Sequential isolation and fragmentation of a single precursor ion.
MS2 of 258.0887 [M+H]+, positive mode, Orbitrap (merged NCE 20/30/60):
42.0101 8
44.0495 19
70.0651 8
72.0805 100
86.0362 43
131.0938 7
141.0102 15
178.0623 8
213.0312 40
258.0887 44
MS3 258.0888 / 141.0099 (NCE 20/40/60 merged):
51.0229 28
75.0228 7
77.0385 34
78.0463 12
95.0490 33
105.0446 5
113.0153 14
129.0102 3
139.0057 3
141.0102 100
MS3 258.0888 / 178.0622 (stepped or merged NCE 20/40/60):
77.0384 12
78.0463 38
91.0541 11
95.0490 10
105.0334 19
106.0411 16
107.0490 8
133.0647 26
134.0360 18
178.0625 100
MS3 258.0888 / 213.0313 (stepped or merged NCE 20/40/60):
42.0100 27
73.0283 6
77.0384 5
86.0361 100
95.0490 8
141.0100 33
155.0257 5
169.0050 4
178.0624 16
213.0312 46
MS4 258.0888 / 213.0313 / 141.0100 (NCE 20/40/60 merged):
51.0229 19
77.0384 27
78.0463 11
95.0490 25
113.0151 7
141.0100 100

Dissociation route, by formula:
C12H17ClNO3+, minus C5H11NO2 gives C7H6ClO+
C12H17ClNO3+, minus C2H7N gives C10H10ClO3+, minus C3H4O2 gives C7H6ClO+
formula	C12H16ClNO3
class	Phenoxyacetic acid derivatives
name	meclofenoxate
smiles	CN(C)CCOC(=O)COc1ccc(Cl)cc1
